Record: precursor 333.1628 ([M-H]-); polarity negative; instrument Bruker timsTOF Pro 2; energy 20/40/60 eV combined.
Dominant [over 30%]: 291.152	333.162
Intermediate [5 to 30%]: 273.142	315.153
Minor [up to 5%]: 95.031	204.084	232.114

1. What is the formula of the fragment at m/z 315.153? C18H20FN2O2-
2. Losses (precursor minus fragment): H2O (water) to 315.153; C2H2O (ketene) to 291.152
3. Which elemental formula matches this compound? C18H23FN2O3
4. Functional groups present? amide; alcohol; benzene ring; pyrrolidine; aryl fluoride
5. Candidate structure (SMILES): CC(=O)N1CC(O)CC1C(=O)NC1(c2ccc(F)cc2)CCCC1
